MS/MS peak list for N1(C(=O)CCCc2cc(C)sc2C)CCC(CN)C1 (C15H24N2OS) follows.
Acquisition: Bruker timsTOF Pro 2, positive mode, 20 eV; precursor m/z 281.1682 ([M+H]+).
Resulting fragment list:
idx           m/z           norm. int.
1             84.0812       61
2             101.1078      298
3             125.0430      23
4             153.0741      35
5             163.0585      26
6             165.0741      21
7             169.1344      55
8             181.0688      704
9             263.1587      51
10            281.1687      1000
CCS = 162.5
